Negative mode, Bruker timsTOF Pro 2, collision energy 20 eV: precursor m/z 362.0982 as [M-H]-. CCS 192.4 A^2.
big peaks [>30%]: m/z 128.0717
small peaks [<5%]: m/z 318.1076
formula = C17H18FN3O3S
fragments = 128.0717 C6H10NO2-
smiles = O=C(O)C1CCCN(C(=O)Nc2ncc(Cc3ccc(F)cc3)s2)C1
